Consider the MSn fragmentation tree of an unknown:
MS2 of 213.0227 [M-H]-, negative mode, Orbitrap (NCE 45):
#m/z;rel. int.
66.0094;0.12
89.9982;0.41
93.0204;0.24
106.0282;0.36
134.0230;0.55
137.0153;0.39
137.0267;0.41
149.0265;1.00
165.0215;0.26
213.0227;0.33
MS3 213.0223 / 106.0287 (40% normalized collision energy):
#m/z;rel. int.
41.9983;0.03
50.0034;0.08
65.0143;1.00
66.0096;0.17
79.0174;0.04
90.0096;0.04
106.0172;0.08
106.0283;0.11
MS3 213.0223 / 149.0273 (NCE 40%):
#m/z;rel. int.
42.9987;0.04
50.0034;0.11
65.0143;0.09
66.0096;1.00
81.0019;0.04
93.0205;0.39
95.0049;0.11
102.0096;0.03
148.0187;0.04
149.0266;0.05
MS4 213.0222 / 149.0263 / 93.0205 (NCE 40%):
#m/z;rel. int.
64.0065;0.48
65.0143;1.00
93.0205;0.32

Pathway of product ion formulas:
C7H3F2N4O2-, minus CHFO2 gives C6H2FN4-, minus C3HF gives C3HN4-
- Neutral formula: C7H4F2N4O2
- Predicted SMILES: O=C(O)c1cnc2ncnn2c1C(F)F
